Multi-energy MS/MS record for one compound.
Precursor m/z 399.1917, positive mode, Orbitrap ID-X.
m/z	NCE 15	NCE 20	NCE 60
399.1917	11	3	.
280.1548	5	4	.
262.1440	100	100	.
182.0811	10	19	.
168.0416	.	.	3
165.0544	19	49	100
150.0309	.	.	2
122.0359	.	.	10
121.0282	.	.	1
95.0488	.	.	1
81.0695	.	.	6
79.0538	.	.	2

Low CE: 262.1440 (C15H20NO3+) most intense. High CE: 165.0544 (C9H9O3+) most intense.
adduct	[M+H]+
fragments	262.1440 C15H20NO3+; 182.0811 C9H12NO3+; 165.0544 C9H9O3+
formula	C22H26N2O5
smiles	COc1cccc(C(=O)NC2CCCC(OC(=O)Nc3ccccc3)C2)c1OC
